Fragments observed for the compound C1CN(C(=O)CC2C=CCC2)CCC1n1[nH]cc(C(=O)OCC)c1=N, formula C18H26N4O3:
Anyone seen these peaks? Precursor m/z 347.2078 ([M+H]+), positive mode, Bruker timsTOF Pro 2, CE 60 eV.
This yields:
156.078:13 128.047:23 122.035:6 110.036:100 84.081:73 82.066:7 81.070:7 79.055:6 67.055:9
Collision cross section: 183.6
